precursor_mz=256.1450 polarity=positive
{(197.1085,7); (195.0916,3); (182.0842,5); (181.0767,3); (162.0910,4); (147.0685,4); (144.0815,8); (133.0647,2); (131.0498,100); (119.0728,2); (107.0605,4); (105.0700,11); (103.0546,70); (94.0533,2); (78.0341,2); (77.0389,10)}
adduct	[M+H]+
formula	C15H17N3O
fragments	131.0498 C9H7O+; 105.0700 C8H9+; 103.0546 C8H7+
rdbe	9
groups	amide; benzene ring; pyridine
smiles	CNC(=O)c1cccc(CCNc2ccccn2)c1
instrument	Bruker timsTOF Pro 2
collision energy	40 eV
ccs	153.8
